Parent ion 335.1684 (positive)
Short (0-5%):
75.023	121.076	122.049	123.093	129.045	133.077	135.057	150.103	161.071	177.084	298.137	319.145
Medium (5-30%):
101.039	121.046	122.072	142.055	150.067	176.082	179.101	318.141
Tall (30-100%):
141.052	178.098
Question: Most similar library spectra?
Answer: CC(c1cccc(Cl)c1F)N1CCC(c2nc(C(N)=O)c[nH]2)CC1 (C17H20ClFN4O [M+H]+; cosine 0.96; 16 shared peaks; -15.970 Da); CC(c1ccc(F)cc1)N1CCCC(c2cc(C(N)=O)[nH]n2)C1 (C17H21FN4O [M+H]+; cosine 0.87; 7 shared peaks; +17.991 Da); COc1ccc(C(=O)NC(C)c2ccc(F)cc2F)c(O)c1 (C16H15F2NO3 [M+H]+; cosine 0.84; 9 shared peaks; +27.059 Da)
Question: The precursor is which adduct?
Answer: [M+H]+
Question: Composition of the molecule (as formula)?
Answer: C17H20F2N4O
Question: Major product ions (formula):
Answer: 318.141 C17H18F2N3O+, 178.098 C9H12N3O+, 176.082 C9H10N3O+, 161.071 C9H9N2O+, 150.067 C7H8N3O+, 141.052 C8H7F2+, 122.072 C6H8N3+
Question: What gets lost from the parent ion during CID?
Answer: H3N (ammonia) to 318.141
Question: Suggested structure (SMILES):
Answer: CC(c1c(F)cccc1F)N1CCC(c2nc(C(N)=O)c[nH]2)CC1
Question: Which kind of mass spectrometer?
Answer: Bruker timsTOF Pro 2
Question: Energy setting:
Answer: 40 eV
Question: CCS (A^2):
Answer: 175.9
